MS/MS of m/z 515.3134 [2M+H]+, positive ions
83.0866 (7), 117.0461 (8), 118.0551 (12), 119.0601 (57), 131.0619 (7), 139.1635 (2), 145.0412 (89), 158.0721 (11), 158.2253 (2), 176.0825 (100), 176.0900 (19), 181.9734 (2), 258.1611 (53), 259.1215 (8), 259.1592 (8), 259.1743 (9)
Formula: C15H19N3O
Fragments: 258.1611 C15H20N3O+; 176.0825 C9H10N3O+; 145.0412 C8H5N2O+; 119.0601 C7H7N2+; 118.0551 C7H6N2+
Rdbe: 8
Smiles: CC(N(C)C(=O)c1ccc2[nH]cnc2c1)C1(C)CC1
Name: N-methyl-N-[1-(1-methylcyclopropyl)ethyl]-1H-1,3-benzodiazole-5-carboxamide
Instrument: Bruker timsTOF Pro 2
Collision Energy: 60 eV
Ccs: 291.1
